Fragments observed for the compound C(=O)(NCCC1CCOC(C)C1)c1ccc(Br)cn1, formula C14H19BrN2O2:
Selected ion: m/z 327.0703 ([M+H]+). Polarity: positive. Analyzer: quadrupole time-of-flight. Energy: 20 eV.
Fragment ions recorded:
over 30%: m/z 109.1033, 200.9689, 212.9650, 327.0746
5 to 30%: m/z 81.0694, 183.9396, 297.0577, 309.0600
